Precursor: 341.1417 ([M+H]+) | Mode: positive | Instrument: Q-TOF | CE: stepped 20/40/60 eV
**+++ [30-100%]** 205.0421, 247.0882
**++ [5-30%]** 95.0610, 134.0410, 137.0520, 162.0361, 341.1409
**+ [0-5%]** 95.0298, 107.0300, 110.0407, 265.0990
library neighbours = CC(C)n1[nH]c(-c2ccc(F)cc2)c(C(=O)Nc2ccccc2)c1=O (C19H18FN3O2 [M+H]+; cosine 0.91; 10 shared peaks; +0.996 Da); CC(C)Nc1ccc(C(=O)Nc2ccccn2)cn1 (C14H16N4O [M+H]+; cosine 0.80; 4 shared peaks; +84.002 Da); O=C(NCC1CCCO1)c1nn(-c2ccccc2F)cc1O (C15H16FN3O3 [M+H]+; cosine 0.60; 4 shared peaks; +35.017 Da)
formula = C18H17FN4O2
fragments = 247.0882 C13H12FN2O2+; 205.0421 C10H6FN2O2+; 162.0361 C9H5FNO+; 95.0298 C6H4F+
smiles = c1cc(-c2[nH]n(C(C)C)c(=O)c2C(=O)Nc2ccccn2)ccc1F
